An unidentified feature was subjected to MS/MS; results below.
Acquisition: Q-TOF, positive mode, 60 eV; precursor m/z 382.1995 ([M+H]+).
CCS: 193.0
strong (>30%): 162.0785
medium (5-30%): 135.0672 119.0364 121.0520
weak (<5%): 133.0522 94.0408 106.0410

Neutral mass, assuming [M+H]+: 382.1995 - 1.0073 = 381.1922 Da.
Accurate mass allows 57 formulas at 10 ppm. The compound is C19H23N7O2 (+2.4 ppm, 12 rings plus double bonds).
Fragment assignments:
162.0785 C7H8N5+, loss of C12H16N2O2
133.0522 C6H5N4+, loss of C13H19N3O2
121.0520 C5H5N4+, loss of C14H19N3O2
119.0364 C5H3N4+, loss of C14H21N3O2
Cleaved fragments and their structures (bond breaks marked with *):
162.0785 *CN(C)c1ncnc2nc[nH]c12
121.0520 *c1ncnc2nc[nH]c12
119.0364 *c1ncnc2nc[nH]c12
Solution: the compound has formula C19H23N7O2 and SMILES c1ccc(OC)c(N2CCC(NC(=O)CN(C)c3ncnc4nc[nH]c34)C2)c1.
